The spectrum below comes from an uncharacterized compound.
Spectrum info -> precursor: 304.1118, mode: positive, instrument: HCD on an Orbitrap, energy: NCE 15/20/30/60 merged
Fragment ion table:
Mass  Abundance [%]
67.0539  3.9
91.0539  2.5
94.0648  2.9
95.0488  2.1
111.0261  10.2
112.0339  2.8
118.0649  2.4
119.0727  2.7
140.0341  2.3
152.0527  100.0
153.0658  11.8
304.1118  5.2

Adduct [M+H]+ -> M = 304.1118 - 1.0073 = 303.1045 Da
Within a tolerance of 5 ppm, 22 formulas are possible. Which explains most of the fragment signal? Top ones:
C15H17N3O2S +1.2 ppm, 98%
C12H18FN3O3S -2.5 ppm, 100%
C13H22NO3PS -4.2 ppm, 92%
C14H22ClNO2S -4.8 ppm, 90%
Coverage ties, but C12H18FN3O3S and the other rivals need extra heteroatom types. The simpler C15H17N3O2S is right (+1.2 ppm; RDBE 9).
Fragments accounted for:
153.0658 C7H9N2O2+, loss of C8H9NS
152.0527 C8H10NS+, loss of C7H8N2O2
Explained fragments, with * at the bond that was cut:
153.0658 *N(C)C(=O)c1ccc[nH]c1=O
152.0527 *Cc1nc2c(s1)CCCC2
Assigned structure CN(Cc1nc2c(s1)CCCC2)C(=O)c1ccc[nH]c1=O; molecular formula C15H17N3O2S.
